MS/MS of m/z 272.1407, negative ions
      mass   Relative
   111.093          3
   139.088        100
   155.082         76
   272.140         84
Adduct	[M-H]-
Candidate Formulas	C7H21ClFN7O (-0.1 ppm), C15H19N3O2 (+0.9 ppm), C10H22F3N3S (-2.5 ppm); 13 CHNOPSFCl formulas within 10 ppm
Formula	C15H19N3O2
Precursor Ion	C15H18N3O2-
Rdbe	8
Groups	amide; benzene ring
Smiles	CCC(CC)C(=O)Nc1nonc1-c1ccc(C)cc1
Name	2-ethyl-N-[4-(4-methylphenyl)-1,2,5-oxadiazol-3-yl]butanamide
Instrument	Bruker timsTOF Pro 2
Collision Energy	20 eV
Ccs	166.3
